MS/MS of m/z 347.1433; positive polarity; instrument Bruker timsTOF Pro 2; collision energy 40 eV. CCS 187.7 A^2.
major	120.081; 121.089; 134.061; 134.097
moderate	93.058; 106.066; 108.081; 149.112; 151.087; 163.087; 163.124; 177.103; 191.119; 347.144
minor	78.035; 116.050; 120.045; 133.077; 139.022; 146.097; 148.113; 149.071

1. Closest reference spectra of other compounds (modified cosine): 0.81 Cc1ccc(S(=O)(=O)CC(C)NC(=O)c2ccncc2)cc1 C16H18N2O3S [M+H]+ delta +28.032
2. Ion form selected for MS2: [M+H]+
3. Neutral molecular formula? C18H22N2O3S
4. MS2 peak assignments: 177.103 C10H13N2O+; 163.087 C9H11N2O+; 134.061 C8H8NO+; 106.066 C7H8N+; 93.058 C6H7N+
5. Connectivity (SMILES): CCc1cnccc1C(=O)NC(C)CS(=O)(=O)c1ccc(C)cc1
